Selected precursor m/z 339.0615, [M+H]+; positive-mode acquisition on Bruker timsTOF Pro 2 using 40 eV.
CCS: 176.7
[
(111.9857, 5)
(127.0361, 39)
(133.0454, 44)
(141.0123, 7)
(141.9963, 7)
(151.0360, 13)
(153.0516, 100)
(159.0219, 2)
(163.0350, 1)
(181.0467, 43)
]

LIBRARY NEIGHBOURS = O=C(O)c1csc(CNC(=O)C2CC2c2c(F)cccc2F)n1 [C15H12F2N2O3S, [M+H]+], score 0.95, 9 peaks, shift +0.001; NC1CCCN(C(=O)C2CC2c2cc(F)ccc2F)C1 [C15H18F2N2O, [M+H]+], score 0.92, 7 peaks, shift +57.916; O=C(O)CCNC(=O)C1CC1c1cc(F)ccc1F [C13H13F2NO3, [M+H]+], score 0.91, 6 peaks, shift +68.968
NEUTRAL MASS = 338.0537
FORMULA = C15H12F2N2O3S
FRAGMENTS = 181.0467 C10H7F2O+, 153.0516 C9H7F2+, 133.0454 C9H6F+
NAME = 2-({[2-(2,5-difluorophenyl)cyclopropyl]formamido}methyl)-1,3-thiazole-4-carboxylic acid
SMILES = O=C(O)c1csc(CNC(=O)C2CC2c2cc(F)ccc2F)n1
